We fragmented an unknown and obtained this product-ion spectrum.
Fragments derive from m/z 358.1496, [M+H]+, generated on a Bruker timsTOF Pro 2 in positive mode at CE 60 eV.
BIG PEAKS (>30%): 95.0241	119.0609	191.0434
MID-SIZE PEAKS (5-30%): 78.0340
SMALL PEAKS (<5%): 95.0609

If [M+H]+ is correct, the neutral compound is 358.1496 - 1.0073 = 357.1423 Da.
Q: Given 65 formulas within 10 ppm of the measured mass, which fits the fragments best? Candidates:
C11H20N9O3P -1.0 ppm, 100%
C12H20ClN9O2 -1.5 ppm, 100%
C15H18F3N5O2 +3.0 ppm, 100%
C17H19N5O4 -3.9 ppm, 100%
C13H23N7OS2 +5.0 ppm, 100%
Fragment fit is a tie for C15H18F3N5O2 and C17H19N5O4. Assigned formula C15H18F3N5O2 (+3.0 ppm, RDBE 8).
Fragment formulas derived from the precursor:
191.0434 C7H6F3N2O+, loss of C8H13N3O
119.0609 C7H7N2+, loss of C8H12F3N3O2
95.0241 C4H3N2O+, loss of C11H16F3N3O
78.0340 C5H4N+, loss of C10H15F3N4O2
The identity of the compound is COC1CC(c2ncc[nH]2)N(C(=O)c2cnn(CCC(F)(F)F)c2)C1, formula C15H18F3N5O2.
